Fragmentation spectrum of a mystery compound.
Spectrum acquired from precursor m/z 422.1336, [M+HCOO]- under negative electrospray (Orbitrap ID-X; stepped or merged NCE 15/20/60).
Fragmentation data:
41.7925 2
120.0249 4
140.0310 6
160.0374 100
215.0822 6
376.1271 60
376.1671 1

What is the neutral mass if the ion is [M+HCOO]-? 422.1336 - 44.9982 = 377.1354 Da.
Mass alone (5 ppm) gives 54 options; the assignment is C19H18F3N3O2, error +0.8 ppm, RDBE 11.
Assign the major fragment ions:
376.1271 C19H17F3N3O2-, loss of formic acid from the adduct (CH2O2)
215.0822 C12H11N2O2-, loss of C8H8F3NO2
160.0374 C7H5F3N-, loss of C13H14N2O4
140.0310 C7H4F2N-, loss of C13H15FN2O4
120.0249 C7H3FN-, loss of C13H16F2N2O4
Portions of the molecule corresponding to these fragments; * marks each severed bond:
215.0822 *C(=O)NCC1CC(=O)N(c2ccccc2)C1
160.0374 *Nc1ccccc1C(F)(F)F
Conclusion: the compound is FC(F)(F)c1ccccc1NC(=O)NCC1CC(=O)N(c2ccccc2)C1, formula C19H18F3N3O2.
